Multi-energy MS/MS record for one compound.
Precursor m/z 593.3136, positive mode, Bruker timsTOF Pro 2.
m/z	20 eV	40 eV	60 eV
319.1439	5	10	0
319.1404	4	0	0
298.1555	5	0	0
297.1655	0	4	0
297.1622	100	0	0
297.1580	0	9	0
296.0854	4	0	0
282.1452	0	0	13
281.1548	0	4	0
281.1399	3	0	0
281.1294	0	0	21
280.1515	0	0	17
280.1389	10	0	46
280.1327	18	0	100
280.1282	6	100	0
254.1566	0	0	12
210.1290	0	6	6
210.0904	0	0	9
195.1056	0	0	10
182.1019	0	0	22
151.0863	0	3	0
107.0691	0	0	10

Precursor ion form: [2M+H]+. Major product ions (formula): 254.1566 C17H20NO+. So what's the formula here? C18H20N2O2. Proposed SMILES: Cc1ccc(NC(=O)CCCc2ccccc2)cc1C(N)=O.
